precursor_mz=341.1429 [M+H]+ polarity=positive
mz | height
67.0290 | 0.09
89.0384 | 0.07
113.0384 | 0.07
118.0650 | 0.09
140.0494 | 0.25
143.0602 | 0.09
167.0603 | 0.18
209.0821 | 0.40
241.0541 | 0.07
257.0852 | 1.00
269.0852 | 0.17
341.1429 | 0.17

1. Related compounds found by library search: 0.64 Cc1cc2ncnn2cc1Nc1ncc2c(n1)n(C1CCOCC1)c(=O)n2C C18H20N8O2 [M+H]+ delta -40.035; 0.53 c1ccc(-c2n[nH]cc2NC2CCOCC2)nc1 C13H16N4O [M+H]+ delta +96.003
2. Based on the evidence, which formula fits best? C18H20N4OS
3. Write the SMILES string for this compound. CSc1nc(NCC2CCCO2)c(C#N)c(-c2ccc(C)cc2)n1
4. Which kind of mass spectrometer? Orbitrap ID-X, MSn scans merged into one pseudo-MS2
5. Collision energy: NCE 20/40/45/60 merged
